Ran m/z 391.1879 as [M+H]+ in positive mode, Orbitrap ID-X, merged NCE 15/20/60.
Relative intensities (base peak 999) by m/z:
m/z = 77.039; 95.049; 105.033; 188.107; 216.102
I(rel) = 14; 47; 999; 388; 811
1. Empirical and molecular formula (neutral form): C21H22N6O2
2. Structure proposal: n1nnn(-c2ccccc2)c1CNC(=O)C1CCCCN1C(=O)c1ccccc1
3. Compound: 1-benzoyl-N-[(1-phenyl-1H-1,2,3,4-tetrazol-5-yl)methyl]piperidine-2-carboxamide
